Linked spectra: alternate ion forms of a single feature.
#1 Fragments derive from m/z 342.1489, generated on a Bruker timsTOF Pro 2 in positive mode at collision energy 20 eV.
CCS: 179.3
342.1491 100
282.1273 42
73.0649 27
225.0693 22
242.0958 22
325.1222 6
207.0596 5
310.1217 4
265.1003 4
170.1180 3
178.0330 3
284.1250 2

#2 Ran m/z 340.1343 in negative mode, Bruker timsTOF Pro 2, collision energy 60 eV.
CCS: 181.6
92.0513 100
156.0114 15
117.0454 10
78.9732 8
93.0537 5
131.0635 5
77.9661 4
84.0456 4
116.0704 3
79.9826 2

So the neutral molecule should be 341.1416 from 342.1489 as [M+H]+, 341.1416 from 340.1343 as [M-H]-.
{"formula": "C15H23N3O4S", "fragments": "from the [M-H]- precursor, 156.0114 C6H6NO2S-, 117.0454 C7H5N2-, 92.0513 C6H6N-, 78.9732 HNO2S-, 77.9661 NO2S-", "smiles": "CCC(OC)C(=O)N1CCN(c2ccccc2S(N)(=O)=O)CC1"}
